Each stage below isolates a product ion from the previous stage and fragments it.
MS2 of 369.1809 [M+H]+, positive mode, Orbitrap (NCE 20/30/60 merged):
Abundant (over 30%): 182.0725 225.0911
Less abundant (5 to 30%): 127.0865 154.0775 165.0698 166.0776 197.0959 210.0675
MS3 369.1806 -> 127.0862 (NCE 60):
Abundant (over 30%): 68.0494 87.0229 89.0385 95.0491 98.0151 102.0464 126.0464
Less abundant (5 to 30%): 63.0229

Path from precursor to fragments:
C21H25N2O4+ -(C15H14O3)-> C6H11N2O+
formula	C21H24N2O4
smiles	COc1ccc(-c2ccccc2C)c(C(=O)N2CC(O)C(CC(N)=O)C2)c1
